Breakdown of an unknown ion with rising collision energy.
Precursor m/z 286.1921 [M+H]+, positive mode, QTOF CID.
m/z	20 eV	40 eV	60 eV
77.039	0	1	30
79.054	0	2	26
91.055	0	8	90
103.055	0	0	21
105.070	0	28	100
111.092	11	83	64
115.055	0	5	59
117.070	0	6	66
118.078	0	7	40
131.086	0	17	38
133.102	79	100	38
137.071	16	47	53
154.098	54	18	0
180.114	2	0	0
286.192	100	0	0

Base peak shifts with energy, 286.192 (C17H24N3O+) first, then 105.070 (C8H9+) at the top of the ramp.
FRAGMENTS: 154.098 C7H12N3O+, 137.071 C7H9N2O+, 133.102 C10H13+, 131.086 C10H11+, 118.078 C9H10+, 117.070 C9H9+, 115.055 C9H7+, 111.092 C6H11N2+
FORMULA: C17H23N3O
SMILES: N(C(=O)c1c(C)nn(C)c1C)C(C)c1cc(C)ccc1C
